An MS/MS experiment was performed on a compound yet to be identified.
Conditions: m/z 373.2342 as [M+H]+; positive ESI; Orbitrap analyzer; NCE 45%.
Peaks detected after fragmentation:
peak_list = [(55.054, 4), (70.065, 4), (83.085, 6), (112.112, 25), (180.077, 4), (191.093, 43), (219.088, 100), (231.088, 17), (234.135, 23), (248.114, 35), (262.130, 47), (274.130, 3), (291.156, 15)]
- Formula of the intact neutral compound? C19H28N6O2
- What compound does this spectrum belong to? 1-cyclohexyl-5-oxo-N-[2-(piperazin-1-yl)pyrimidin-5-yl]pyrrolidine-3-carboxamide
- Give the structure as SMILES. O=C(Nc1cnc(N2CCNCC2)nc1)C1CC(=O)N(C2CCCCC2)C1
